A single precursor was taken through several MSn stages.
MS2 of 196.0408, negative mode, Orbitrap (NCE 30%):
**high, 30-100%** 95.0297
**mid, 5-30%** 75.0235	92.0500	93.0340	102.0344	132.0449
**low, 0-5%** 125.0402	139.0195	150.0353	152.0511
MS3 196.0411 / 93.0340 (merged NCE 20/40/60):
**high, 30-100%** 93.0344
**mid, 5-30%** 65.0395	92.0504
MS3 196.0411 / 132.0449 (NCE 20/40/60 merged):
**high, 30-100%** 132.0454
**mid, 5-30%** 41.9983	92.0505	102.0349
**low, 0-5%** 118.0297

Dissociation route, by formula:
C9H7FNO3-, minus CHFO2 gives C8H6NO-
adduct	[M-H]-
formula	C9H8FNO3
smiles	c1(F)ccccc1C(=O)NCC(=O)O
